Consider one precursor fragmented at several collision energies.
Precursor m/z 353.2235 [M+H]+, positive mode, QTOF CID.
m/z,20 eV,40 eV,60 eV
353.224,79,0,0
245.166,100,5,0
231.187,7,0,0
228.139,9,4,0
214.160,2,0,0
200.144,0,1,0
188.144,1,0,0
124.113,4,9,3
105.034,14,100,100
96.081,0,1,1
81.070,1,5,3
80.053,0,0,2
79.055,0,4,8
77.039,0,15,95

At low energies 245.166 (C15H21N2O+) dominates the spectrum; 105.034 (C7H5O+) does so at high energies.
fragments: 245.166 C15H21N2O+, 105.034 C7H5O+, 77.039 C6H5+
formula: C22H28N2O2
smiles: C#CCCCCC(=O)NC1(C2CCN(C(=O)c3ccccc3)CC2)CC1
